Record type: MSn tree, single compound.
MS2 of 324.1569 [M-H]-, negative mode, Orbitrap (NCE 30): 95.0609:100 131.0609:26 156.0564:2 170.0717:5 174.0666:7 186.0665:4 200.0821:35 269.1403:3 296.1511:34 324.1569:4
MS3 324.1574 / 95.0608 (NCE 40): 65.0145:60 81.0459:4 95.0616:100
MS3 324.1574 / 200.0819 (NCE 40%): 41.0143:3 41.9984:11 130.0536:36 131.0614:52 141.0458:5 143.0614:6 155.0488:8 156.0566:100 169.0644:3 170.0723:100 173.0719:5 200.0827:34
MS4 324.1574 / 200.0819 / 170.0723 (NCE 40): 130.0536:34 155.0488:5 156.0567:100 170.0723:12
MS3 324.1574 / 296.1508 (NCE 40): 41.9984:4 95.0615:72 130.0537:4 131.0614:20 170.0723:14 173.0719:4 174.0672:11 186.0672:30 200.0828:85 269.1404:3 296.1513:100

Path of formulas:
C16H18N7O-, minus C11H11N5O gives C5H7N2-
C16H18N7O-, minus N2 gives C16H18N5O-
{"formula": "C16H19N7O", "name": "EiM08-40251", "smiles": "Cc1cc(C)n(CCNC(=O)c2ccc(C)c(-n3cnnn3)c2)n1"}
